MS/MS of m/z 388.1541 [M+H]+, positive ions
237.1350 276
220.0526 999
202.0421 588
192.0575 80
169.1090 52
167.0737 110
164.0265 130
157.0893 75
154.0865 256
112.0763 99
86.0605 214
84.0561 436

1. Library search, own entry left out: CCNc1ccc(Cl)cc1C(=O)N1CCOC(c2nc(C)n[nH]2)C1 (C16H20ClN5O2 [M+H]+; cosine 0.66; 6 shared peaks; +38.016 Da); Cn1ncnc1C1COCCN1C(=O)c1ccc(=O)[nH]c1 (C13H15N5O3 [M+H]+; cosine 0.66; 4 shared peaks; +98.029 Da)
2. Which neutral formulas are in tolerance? C22H23F2NOS (0.0 ppm), C19H22ClN5O2 (+1.6 ppm), C17H18FN7O3 (+3.4 ppm), C16H32Cl2NO3P (-7.4 ppm), C11H23F2N7O4S (-8.3 ppm); 99 CHNOPSFCl formulas within 10 ppm
3. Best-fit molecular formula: C19H22ClN5O2
4. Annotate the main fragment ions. 237.1350 C11H17N4O2+, 220.0526 C12H11ClNO+, 202.0421 C12H9ClN+, 167.0737 C12H9N+, 164.0265 C9H7ClN+, 154.0865 C8H12NO2+, 86.0605 C4H8NO+, 84.0561 C3H6N3+
5. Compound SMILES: Cn1ncnc1C1COCCN1C(=O)CCCn1ccc2cc(Cl)ccc21
6. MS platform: Bruker timsTOF Pro 2
7. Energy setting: 40 eV
8. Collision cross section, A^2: 178.2
